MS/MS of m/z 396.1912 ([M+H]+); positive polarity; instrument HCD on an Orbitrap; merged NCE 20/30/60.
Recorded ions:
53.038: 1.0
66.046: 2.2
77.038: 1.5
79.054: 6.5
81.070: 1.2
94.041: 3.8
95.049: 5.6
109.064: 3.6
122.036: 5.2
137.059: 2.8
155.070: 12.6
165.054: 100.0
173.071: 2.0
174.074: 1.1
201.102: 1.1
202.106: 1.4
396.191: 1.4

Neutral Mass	395.1845
Fragments	165.054 C9H9O3+; 109.064 C7H9O+; 95.049 C6H7O+; 79.054 C6H7+
Formula	C22H25N3O4
Rdbe	12
Class	Diazinanes / Piperazines
Groups	amide, lactam, methoxy, aniline nitrogen, benzene ring, piperazine
Smiles	COc1ccc(C(=O)N2CCN(c3ccc4c(c3)CCC(=O)N4)CC2)cc1OC
Name	vesnarinone
